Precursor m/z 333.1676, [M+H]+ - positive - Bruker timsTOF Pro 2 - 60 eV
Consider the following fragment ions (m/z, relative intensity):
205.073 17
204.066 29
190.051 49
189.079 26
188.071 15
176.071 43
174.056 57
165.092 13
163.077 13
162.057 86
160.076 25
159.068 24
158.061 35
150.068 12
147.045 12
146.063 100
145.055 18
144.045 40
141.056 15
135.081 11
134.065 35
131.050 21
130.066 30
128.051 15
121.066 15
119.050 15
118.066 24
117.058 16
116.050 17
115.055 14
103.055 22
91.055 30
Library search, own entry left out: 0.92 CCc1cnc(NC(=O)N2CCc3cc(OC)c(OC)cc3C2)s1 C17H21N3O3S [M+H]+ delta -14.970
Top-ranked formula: C15H20N6O3
Substructure-indicative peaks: 91.055 = benzyl/tropylium
From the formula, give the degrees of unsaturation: 9
Proposed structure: n1nc(CNC(=O)N2CCc3cc(OC)c(OC)cc3C2)nn1C
